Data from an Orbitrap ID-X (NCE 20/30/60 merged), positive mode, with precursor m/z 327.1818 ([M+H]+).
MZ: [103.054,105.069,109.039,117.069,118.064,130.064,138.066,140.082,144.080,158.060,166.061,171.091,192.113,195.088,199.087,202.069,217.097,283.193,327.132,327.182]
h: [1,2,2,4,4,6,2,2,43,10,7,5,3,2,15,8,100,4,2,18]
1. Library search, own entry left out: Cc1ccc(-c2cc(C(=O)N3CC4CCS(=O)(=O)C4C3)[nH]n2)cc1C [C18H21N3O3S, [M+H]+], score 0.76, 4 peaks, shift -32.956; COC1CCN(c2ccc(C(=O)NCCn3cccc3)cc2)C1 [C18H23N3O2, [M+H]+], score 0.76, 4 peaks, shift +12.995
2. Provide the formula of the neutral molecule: C18H22N4O2
3. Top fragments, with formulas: 199.087 C12H11N2O+; 192.113 C10H14N3O+; 171.091 C11H11N2+; 166.061 C7H8N3O2+
4. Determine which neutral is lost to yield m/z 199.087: C6H12N2O
5. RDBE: 10
6. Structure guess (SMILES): Cc1cccc(-c2nc(C(=O)N3CC(=O)N(C)C(C)C3)c(C)[nH]2)c1
